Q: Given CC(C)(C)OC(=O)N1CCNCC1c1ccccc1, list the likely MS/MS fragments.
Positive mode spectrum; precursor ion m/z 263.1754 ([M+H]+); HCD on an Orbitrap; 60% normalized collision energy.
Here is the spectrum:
M (5–30 %) | 88.0389 / 129.0695 / 105.0695 / 57.0696 / 146.0960 / 117.0695
S (> 30 %) | 120.0804 / 44.0493
